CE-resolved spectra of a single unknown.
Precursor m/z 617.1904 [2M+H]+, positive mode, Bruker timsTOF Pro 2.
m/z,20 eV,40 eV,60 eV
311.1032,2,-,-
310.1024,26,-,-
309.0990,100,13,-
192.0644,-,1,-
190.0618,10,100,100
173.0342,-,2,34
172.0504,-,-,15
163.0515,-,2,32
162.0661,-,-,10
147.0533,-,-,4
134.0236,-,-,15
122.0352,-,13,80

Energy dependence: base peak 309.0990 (C16H13N4O3+) at low CE -> 190.0618 (C9H8N3O2+) at high CE.
Can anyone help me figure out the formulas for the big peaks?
309.0990 C16H13N4O3+, 190.0618 C9H8N3O2+, 173.0342 C9H5N2O2+, 172.0504 C9H6N3O+
Which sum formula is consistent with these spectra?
C16H12N4O3
SMILES:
c1(C#N)cccc(OCc2ccoc2C(=O)Nc2cn[nH]c2)c1
